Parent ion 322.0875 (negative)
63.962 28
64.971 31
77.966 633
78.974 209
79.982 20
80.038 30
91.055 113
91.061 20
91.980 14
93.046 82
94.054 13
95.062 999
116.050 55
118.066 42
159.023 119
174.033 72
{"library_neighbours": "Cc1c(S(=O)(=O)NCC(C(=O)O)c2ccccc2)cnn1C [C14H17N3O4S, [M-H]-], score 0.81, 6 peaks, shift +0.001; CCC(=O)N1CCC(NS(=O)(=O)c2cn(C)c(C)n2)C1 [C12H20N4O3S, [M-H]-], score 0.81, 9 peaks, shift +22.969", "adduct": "[M-H]-", "candidate_formulas": "C14H17N3O4S (+2.5 ppm), C13H22ClNO4S (-3.2 ppm), C11H15F2N3O6 (+5.8 ppm), C8H20Cl2FN5O3 (+6.4 ppm), C9H15F2N7O2S (-8.7 ppm); 65 CHNOPSFCl formulas within 10 ppm", "formula": "C14H17N3O4S", "fragments": "174.033 C5H8N3O2S-; 159.023 C5H7N2O2S-; 116.050 C8H6N-; 95.062 C5H7N2-; 93.046 C5H5N2-; 91.055 C7H7-; 78.974 HNO2S-; 77.966 NO2S-", "smiles": "c1cc(C(=O)O)ccc1CCNS(=O)(=O)c1cnn(C)c1C", "instrument": "Bruker timsTOF Pro 2", "collision_energy": "60 eV", "ccs": "167.4"}
